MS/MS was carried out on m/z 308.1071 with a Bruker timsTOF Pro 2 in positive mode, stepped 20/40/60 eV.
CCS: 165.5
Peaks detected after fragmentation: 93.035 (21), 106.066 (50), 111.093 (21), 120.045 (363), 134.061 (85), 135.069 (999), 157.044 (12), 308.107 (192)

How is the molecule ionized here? [M+H]+. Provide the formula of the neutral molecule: C14H17N3O3S. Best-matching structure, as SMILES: CC(C)n1cnc(S(=O)(=O)N2CCOc3ccccc32)c1. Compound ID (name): 4-{[1-(propan-2-yl)-1H-imidazol-4-yl]sulfonyl}-3,4-dihydro-2H-1,4-benzoxazine.
